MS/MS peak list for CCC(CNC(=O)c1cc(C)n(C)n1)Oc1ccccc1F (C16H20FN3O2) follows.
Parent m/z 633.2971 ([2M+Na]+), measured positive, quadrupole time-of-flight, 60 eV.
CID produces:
{"mz": [123.056, 140.082, 194.129, 202.096, 216.111, 328.143],
 "intensity": [14, 3, 10, 31, 52, 100],
 "assignment": ["C6H7N2O+", "C6H10N3O+", "", "", "C10H15N3NaO+", "C16H20FN3NaO2+"]}
Ion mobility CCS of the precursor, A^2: 255.5
